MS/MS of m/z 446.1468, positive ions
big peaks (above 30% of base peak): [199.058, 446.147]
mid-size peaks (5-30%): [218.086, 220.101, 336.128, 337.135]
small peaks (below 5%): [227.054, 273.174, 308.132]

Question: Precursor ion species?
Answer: [M+H]+
Question: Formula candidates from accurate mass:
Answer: C23H27NO4S2 (+3.1 ppm), C16H29Cl2F4NO4 (-3.3 ppm), C14H24ClF3N7O2P (+5.7 ppm), C22H25Cl2N5O (-9.2 ppm), C17H22F6N3O2P (+9.3 ppm); 235 CHNOPSFCl formulas within 10 ppm
Question: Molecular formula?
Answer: C23H27NO4S2
Question: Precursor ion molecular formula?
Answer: C23H28NO4S2+
Question: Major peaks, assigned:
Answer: 337.135 C17H23NO4S+; 336.128 C17H22NO4S+; 199.058 C13H11S+
Question: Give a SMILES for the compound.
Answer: O=C(C(Sc1ccccc1)c1ccccc1)N(CC1CCCO1)C1CCS(=O)(=O)C1
Question: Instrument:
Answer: Bruker timsTOF Pro 2
Question: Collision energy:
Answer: 20 eV
Question: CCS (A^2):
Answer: 199.8
